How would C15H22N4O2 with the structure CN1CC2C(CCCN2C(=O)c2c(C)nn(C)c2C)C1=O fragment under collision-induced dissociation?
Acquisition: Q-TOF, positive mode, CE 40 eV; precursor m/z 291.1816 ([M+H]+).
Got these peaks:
96.0448; 8 C5H6NO+ | 96.0808; 13 C6H10N+ | 99.0559; 16 | 111.0558; 33 C5H7N2O+ | 124.0760; 12 C7H10NO+ | 137.0715; 100 C7H9N2O+ | 153.1028; 29 C8H13N2O+ | 291.1819; 14 C15H23N4O2+
CCS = 172.7
